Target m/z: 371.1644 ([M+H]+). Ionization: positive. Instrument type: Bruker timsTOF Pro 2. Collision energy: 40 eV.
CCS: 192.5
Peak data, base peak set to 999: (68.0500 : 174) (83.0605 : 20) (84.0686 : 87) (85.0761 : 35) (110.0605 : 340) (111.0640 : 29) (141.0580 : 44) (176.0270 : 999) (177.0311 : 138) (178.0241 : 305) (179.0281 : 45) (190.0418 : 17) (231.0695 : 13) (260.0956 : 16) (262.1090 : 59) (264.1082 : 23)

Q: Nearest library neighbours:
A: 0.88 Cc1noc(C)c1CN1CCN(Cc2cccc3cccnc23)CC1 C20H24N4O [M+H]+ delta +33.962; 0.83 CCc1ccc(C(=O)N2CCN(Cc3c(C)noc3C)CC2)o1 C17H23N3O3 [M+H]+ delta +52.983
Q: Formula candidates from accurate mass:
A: C12H25Cl2FN8 (+2.2 ppm), C20H23ClN4O (+2.9 ppm), C18H19FN6O2 (+4.8 ppm), C18H27FN2OS2 (+6.1 ppm), C14H30N2O5S2 (-6.7 ppm); 82 CHNOPSFCl formulas within 10 ppm
Q: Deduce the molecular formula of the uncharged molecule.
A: C20H23ClN4O
Q: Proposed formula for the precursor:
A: C20H24ClN4O+
Q: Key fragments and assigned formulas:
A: 176.0270 C10H7ClN+, 110.0605 C6H8NO+, 68.0500 C4H6N+
Q: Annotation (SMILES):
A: Cc1noc(C)c1CN1CCN(Cc2ccc(Cl)c3cccnc23)CC1
Q: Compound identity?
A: 5-chloro-8-({4-[(3,5-dimethyl-1,2-oxazol-4-yl)methyl]piperazin-1-yl}methyl)quinoline
